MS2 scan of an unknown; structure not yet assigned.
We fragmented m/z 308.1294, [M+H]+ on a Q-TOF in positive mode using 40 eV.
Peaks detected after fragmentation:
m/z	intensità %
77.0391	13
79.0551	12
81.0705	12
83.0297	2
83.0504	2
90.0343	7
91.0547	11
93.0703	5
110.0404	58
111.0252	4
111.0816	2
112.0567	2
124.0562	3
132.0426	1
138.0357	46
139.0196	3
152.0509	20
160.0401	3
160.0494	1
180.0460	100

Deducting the [M+H]+ adduct from the precursor gives 308.1294 - 1.0073 = 307.1221 Da.
Of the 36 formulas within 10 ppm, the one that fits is C16H18FNO4 (+0.4 ppm, RDBE 8).
What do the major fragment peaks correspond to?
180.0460 C9H7FNO2+, loss of C7H12O2
152.0509 C8H7FNO+, loss of C8H12O3
138.0357 C7H5FNO+, loss of C9H14O3
110.0404 C6H5FN+, loss of C10H14O4
81.0705 C6H9+, loss of C10H10FNO4
Substructure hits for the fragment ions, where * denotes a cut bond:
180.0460 *C(=O)c1ccc(F)c(NC(C)=O)c1
152.0509 *c1ccc(F)c(NC(C)=O)c1
110.0404 *Nc1cc(*)ccc1F
Best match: CC(=O)Nc1cc(C(=O)OC2(C3CCOC3)CC2)ccc1F [C16H18FNO4]
